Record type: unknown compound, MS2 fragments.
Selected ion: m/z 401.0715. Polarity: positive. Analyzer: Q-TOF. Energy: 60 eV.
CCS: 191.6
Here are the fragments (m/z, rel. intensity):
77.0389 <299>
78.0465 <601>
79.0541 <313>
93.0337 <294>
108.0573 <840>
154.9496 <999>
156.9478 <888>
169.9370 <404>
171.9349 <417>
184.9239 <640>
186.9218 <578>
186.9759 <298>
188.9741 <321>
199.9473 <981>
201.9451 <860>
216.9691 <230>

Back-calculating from [M+H]+, 401.0715 - 1.0073 yields a neutral mass of 400.0642 Da.
Allowing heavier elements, C16H21BrN2O5 fits at +2.1 ppm (RDBE 7).
Working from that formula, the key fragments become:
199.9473 C7H5BrO2+, loss of C9H17N2O3
169.9370 C6H3BrO+, loss of C10H19N2O4
154.9496 C6H4Br+, loss of C10H18N2O5
108.0573 C7H8O+, loss of C9H14BrN2O4
77.0389 C6H5+, loss of C10H17BrN2O5; phenyl
Formula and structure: C16H21BrN2O5; CCOC(=O)N1CCN(C(=O)c2cc(OC)c(Br)c(OC)c2)CC1
